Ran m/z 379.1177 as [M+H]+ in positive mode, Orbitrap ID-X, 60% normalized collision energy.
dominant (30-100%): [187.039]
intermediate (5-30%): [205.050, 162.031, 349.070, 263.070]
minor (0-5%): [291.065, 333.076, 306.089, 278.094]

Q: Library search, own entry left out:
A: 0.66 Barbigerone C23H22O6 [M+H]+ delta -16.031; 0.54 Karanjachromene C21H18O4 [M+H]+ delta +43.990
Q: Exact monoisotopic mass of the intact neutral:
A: 378.1103
Q: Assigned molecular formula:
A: C22H18O6
Q: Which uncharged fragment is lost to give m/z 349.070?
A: C2H6
Q: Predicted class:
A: Isoflavonoids
Q: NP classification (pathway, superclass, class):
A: Shikimates and Phenylpropanoids / Isoflavonoids
Q: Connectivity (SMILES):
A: COc1cc2c(cc1-c1coc3c4c(ccc3c1=O)OC(C)(C)C=C4)OCO2
Q: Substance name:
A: Jamaicin
Q: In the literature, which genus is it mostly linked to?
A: Millettia
